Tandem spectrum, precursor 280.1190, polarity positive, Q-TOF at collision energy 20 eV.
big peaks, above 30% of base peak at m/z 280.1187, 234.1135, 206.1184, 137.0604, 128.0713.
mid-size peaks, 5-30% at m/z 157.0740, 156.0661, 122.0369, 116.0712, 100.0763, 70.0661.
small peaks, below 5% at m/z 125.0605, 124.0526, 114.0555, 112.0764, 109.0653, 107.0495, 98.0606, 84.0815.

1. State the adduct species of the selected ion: [M+H]+
2. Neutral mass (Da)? 279.1107
3. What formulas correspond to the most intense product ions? 234.1135 C13H16NO3+; 206.1184 C12H16NO2+; 137.0604 C8H9O2+
4. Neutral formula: C14H17NO5
5. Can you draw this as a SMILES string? COc1ccccc1OCC(=O)N1CCCC1C(=O)O
